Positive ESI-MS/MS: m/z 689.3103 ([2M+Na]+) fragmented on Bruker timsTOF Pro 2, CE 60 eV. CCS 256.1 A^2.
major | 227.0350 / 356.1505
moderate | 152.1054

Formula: C16H20FN5O2
